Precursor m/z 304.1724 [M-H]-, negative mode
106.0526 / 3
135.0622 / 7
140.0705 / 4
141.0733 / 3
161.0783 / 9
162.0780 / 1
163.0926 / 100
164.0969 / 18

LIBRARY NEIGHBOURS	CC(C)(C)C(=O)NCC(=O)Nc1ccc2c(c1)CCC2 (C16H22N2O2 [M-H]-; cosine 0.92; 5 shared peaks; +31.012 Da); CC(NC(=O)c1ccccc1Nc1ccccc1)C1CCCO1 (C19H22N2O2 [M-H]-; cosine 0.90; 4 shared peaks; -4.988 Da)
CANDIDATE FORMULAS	C11H24FN7S (-0.4 ppm), C18H24FNO2 (+1.9 ppm), C11H21F2N7O (+6.9 ppm), C13H27N3O3S (+7.7 ppm); 13 CHNOPSFCl formulas within 10 ppm
FORMULA	C18H24FNO2
PRECURSOR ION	C18H23FNO2-
FRAGMENTS	163.0926 C11H12F-, 161.0783 C11H10F-, 135.0622 C9H8F-
SMILES	O=C(NCC1CCCC1O)C1(c2cccc(F)c2)CCCC1
INSTRUMENT	Bruker timsTOF Pro 2
COLLISION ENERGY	40 eV
CCS	173.1
